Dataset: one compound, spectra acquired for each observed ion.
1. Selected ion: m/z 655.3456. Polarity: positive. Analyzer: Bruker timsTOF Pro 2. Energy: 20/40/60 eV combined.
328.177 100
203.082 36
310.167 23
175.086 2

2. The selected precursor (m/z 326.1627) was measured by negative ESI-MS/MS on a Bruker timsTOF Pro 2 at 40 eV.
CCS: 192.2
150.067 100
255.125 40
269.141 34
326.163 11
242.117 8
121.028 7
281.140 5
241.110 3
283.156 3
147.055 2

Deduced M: 327.1692 from 655.3456 as [2M+H]+, 327.1700 from 326.1627 as [M-H]-.
Q: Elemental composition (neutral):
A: C17H21N5O2
Q: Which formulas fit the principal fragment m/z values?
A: from the [M-H]- precursor, 281.140 C16H17N4O-, 269.141 C15H17N4O-, 255.125 C14H15N4O-, 150.067 C7H8N3O-
Q: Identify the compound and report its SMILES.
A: CCCc1cc(NC(=O)c2cccc(N3CCCNC3=O)c2)n[nH]1
